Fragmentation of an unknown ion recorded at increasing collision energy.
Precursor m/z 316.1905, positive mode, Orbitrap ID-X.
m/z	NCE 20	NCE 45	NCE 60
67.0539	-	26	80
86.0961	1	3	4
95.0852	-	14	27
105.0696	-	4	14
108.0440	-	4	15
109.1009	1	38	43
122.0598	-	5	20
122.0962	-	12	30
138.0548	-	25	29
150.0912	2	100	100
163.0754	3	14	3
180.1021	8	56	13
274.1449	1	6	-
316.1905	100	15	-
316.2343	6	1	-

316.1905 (C19H26NO3+) dominates at low energy and 150.0912 (C9H12NO+) at high energy.
adduct: [M+H]+
fragments: 180.1021 C10H14NO2+, 163.0754 C10H11O2+, 150.0912 C9H12NO+, 138.0548 C7H8NO2+, 122.0962 C8H12N+, 122.0598 C7H8NO+, 109.1009 C8H13+, 108.0440 C6H6NO+
formula: C19H25NO3
smiles: CCCc1cc2c(cc1NC(=O)CC1CC3CCC1C3)OCO2
name: 2-bicyclo[2.2.1]hept-2-yl-N-(6-propyl-1,3-benzodioxol-5-yl)acetamide
